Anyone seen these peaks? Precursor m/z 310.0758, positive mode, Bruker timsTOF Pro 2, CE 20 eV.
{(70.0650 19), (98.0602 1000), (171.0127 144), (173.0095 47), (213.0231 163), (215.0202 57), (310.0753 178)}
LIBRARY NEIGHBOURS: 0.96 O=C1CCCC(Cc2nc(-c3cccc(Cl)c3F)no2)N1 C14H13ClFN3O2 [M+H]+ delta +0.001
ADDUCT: [M+H]+
NEUTRAL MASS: 309.0680
CANDIDATE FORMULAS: C14H13ClFN3O2 (+1.6 ppm), C11H17Cl2F4N (+3.6 ppm), C10H6F3N9 (-4.2 ppm), C20H8FN3 (-5.5 ppm), C11H19NO5S2 (-6.3 ppm); 59 CHNOPSFCl formulas within 10 ppm
FORMULA: C14H13ClFN3O2
SMILES: C1CCC(Cc2nc(-c3ccc(Cl)cc3F)no2)NC1=O
